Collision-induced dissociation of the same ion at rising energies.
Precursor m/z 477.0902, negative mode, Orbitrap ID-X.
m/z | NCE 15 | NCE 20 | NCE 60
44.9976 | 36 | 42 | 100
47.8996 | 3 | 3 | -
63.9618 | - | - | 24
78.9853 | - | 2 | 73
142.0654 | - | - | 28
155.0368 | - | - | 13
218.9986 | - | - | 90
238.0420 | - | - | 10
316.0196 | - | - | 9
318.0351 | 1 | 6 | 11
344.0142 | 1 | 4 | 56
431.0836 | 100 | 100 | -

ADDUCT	[M+HCOO]-
FRAGMENTS	431.0836 C21H20ClN2O4S-; 344.0142 C17H11ClNO3S-; 318.0351 C16H13ClNO2S-; 238.0420 C15H9ClN-; 78.9853 CH3O2S-; 63.9618 O2S-
FORMULA	C21H21ClN2O4S
SMILES	c1cc(Cn2cc(S(=O)(=O)CC(=O)N3CCOCC3)c3ccccc32)ccc1Cl
